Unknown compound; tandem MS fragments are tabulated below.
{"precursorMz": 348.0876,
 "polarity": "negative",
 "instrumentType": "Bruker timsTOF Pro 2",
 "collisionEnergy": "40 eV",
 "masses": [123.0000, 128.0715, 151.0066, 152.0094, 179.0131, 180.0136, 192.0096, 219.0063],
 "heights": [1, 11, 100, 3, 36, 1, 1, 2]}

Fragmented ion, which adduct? [M-H]-
Proposed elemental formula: C15H16ClN5O3
Detected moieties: carboxylic acid, amide, benzene ring, piperidine, aryl chloride
Resolved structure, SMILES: O=C(O)C1CCCCN1C(=O)Cn1nnc(-c2ccc(Cl)cc2)n1
